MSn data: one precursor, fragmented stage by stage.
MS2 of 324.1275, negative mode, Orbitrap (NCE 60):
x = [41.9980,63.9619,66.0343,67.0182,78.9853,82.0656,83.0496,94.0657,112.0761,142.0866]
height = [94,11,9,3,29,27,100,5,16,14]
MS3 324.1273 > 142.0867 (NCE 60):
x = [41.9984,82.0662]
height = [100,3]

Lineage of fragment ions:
C16H22NO4S- -(C9H10O2S)-> C7H12NO2-
{"adduct": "[M-H]-", "formula": "C16H23NO4S", "smiles": "Cc1ccc(CNC(=O)C2(C(C)C)COC2)cc1S(C)(=O)=O", "name": "N-[(3-methanesulfonyl-4-methylphenyl)methyl]-3-(propan-2-yl)oxetane-3-carboxamide"}
